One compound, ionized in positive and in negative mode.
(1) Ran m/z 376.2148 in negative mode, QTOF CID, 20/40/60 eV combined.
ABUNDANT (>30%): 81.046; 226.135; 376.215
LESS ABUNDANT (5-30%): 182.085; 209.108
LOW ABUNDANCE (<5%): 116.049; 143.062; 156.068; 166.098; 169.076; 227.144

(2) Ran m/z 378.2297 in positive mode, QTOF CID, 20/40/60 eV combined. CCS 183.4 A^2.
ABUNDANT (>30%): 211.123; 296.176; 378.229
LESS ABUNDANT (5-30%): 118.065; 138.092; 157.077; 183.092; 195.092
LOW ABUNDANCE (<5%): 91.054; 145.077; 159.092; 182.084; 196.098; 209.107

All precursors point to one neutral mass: 377.2221 from 376.2148 as [M-H]-; 377.2224 from 378.2297 as [M+H]+.
Q: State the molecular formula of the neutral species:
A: C22H27N5O
Q: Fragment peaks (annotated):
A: from the [M+H]+ precursor, 296.176 C18H22N3O+; 211.123 C14H15N2+; 183.092 C12H11N2+; 157.077 C10H9N2+; 118.065 C8H8N+
Q: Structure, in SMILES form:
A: Cc1nccn1CCCC(=O)N1CCCCC1c1nc(-c2ccccc2)c[nH]1
